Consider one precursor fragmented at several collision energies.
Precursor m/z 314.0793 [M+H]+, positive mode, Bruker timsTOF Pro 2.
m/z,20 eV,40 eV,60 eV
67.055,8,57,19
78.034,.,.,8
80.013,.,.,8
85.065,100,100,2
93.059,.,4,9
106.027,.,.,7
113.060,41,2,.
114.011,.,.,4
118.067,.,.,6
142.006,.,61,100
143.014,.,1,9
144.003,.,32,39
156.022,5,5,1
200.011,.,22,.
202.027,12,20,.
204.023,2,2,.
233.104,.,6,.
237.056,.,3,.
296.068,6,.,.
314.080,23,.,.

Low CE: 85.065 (C5H9O+) most intense. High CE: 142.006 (C6H5ClNO+) most intense.
{"formula": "C14H16ClNO5", "smiles": "O=C(O)COc1ccc(NC(=O)C2CCOCC2)cc1Cl", "name": "2-[2-chloro-4-(oxane-4-amido)phenoxy]acetic acid"}
